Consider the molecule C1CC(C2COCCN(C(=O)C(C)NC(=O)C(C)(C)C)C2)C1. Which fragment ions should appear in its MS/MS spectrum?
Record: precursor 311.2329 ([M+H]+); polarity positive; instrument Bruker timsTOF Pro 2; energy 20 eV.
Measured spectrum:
128.108 15 C7H14NO+
156.102 24 C8H14NO2+
156.139 100 C9H18NO+
CCS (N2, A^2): 178.4
